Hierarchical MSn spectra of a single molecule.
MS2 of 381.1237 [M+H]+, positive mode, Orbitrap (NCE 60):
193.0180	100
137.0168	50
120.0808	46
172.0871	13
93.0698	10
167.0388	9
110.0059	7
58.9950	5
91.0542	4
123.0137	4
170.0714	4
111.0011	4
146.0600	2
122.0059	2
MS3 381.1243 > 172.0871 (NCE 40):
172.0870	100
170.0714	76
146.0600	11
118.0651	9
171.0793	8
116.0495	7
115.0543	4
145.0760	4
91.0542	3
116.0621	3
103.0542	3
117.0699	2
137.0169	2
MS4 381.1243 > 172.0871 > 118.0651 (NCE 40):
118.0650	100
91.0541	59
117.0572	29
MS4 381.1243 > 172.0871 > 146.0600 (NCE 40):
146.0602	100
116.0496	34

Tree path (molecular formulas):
C17H17N8OS+ -(C7H7N5OS)-> C10H10N3+ -(C2H2N2)-> C8H8N+
{"formula": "C17H16N8OS", "smiles": "O=C(NCc1ccccc1Cn1cncn1)Nc1cn[nH]c1-c1nccs1"}
